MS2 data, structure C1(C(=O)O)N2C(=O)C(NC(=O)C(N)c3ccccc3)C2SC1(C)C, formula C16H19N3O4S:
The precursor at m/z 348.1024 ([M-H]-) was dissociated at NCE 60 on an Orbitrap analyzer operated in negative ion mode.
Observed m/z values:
peak         M/Z          height
1            74.0065      1000
2            41.9981      194
3            71.9909      129
4            99.9858      39
5            72.9987      37
6            83.9909      22
